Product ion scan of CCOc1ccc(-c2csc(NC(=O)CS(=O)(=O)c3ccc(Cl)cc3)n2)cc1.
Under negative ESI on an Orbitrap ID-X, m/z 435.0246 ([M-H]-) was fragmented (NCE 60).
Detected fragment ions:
[41.998:17] [CNO-]  [63.962:100] [O2S-]  [78.986:31] [CH3O2S-]  [125.016:46]  [126.996:7]  [166.991:4]  [173.955:4] [C6H3ClO2S-]  [188.979:44] [C7H6ClO2S-]  [194.020:6]  [195.023:4]  [197.955:2] [C8H3ClO2S-]  [214.958:23] [C8H4ClO3S-]
